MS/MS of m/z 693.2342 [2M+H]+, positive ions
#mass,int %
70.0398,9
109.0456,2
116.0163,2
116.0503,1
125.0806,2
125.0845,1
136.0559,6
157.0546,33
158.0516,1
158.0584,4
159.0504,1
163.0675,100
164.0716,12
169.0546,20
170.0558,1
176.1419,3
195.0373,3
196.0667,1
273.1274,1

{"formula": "C14H15FN8S", "fragments": "169.0546 C6H9N4S+, 157.0546 C5H9N4S+", "smiles": "Cc1ccc(F)c(-n2nnnc2CSc2nnc(N)n2C2CC2)c1", "instrument": "Bruker timsTOF Pro 2", "collision_energy": "60 eV", "ccs": "245.7"}
